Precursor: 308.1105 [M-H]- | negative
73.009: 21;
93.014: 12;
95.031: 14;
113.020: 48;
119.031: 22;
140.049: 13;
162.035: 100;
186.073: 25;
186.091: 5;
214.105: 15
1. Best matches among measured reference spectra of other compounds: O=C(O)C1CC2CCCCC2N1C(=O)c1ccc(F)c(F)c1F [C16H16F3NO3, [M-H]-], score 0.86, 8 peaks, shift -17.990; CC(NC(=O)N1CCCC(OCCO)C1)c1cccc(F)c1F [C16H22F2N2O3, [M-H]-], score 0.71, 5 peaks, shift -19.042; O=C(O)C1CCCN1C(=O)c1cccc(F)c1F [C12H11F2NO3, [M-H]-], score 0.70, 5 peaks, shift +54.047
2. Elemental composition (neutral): C16H17F2NO3
3. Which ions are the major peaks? 186.073 C9H10F2NO-, 113.020 C6H3F2-, 93.014 C6H2F-, 73.009 C6H-
4. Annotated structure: O=C(O)C1CC2CCCCC2N1C(=O)c1cccc(F)c1F
5. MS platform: Bruker timsTOF Pro 2
6. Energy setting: 60 eV
7. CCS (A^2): 179.6
